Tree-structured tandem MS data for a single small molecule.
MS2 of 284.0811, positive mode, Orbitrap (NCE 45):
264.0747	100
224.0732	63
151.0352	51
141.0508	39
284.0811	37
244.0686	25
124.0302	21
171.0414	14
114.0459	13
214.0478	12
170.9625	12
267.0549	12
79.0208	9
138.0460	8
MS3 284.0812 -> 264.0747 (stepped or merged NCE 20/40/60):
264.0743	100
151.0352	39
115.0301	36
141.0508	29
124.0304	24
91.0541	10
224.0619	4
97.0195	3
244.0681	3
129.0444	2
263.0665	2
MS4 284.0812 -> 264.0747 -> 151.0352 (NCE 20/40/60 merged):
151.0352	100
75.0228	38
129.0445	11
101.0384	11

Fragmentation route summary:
C13H10F4N3+ -(FH)-> C13H9F3N3+ -(C4H4FN3)-> C9H5F2+
How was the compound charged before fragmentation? [M+H-H2O]+. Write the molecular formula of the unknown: C13H11F4N3O. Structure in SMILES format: OC(CNc1ncc(F)cn1)c1ccc(C(F)(F)F)cc1.
